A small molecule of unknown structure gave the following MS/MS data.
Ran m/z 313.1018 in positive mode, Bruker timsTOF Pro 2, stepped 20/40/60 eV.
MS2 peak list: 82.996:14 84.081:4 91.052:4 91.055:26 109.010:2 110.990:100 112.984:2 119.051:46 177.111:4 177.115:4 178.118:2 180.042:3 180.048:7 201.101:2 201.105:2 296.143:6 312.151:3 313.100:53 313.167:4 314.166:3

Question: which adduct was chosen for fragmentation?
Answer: [M+H-H2O]+
Question: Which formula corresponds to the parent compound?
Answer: C17H18N2O3S
Question: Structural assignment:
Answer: O=C(Cc1ccccc1O)N1CCN(C(=O)c2ccsc2)CC1
